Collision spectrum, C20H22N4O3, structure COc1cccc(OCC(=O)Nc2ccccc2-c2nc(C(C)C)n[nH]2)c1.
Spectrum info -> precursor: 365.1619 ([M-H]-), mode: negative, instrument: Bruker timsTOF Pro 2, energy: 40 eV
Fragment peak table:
ProductMz = 201.1145 123.0448 241.1092 108.0210 185.0826 186.0917 198.1037 170.0486 213.1127 211.0983 144.0449
RelativeIntensity = 100 13 10 9 7 5 5 4 4 3 3
CCS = 187.9
